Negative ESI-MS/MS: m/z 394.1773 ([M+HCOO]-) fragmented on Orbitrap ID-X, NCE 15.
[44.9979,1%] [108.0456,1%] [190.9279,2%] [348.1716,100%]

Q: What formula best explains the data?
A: C21H23N3O2
Q: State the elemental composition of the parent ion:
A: C22H24N3O4-
Q: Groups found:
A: amide; benzene ring; pyridine; indole; piperidine
Q: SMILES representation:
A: n1ccc(OCC2CCN(C(=O)c3cc4ccccc4[nH]3)CC2)cc1C
